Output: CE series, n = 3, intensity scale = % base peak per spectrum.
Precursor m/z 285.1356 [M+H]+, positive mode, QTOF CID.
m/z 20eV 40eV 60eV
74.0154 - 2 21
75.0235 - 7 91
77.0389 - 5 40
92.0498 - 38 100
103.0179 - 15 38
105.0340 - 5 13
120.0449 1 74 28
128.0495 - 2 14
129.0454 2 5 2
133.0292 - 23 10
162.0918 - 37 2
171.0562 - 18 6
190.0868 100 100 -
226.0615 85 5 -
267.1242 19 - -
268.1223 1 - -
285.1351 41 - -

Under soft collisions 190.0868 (C11H12NO2+) leads; under hard collisions 92.0498 (C6H6N+) leads.
1. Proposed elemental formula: C15H16N4O2
2. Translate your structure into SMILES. CCCNC(=O)c1cccc(C(=O)Nc2cnccn2)c1
